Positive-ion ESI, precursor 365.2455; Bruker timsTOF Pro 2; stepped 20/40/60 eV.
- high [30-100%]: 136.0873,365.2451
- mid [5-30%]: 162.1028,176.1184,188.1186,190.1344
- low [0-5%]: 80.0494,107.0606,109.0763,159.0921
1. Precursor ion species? [M+H]+
2. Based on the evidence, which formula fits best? C21H28N6
3. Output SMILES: CCc1cc(N2CCC(Nc3nc(C4CC4)nc4c3CCC4)CC2)ncn1
